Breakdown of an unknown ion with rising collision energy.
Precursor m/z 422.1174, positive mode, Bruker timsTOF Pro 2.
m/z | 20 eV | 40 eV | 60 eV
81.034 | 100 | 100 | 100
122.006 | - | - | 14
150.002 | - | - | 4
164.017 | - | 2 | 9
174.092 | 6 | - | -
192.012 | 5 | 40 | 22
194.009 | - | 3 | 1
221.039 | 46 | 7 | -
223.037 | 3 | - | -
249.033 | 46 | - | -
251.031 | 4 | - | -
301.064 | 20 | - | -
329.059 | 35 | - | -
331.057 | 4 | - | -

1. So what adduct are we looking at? [M+H]+
2. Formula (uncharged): C22H19N3O4S
3. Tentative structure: Cc1oc(-c2cccs2)nc1C(=O)N(CC(=O)Nc1ccccc1)Cc1ccco1
